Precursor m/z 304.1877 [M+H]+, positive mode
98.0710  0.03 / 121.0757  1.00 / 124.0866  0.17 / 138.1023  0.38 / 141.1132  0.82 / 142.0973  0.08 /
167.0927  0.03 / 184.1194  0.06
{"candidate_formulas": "C14H21N7O (-1.1 ppm), C16H24F3NO (-1.9 ppm), C9H21F4N7 (+3.2 ppm), C13H25N3O5 (+3.3 ppm), C11H22FN7O2 (-4.9 ppm); 7 CHNOPSFCl formulas within 5 ppm", "formula": "C14H21N7O", "fragments": "184.1194 C7H14N5O+, 167.0927 C7H11N4O+, 141.1132 C6H13N4+, 138.1023 C7H12N3+, 124.0866 C6H10N3+, 121.0757 C7H9N2+, 98.0710 C4H8N3+", "groups": "urea; pyrazole", "smiles": "CCc1nc(C(C)NC(=O)NC2CCCc3cn[nH]c32)n[nH]1", "instrument": "Orbitrap ID-X", "collision_energy": "NCE 20%"}
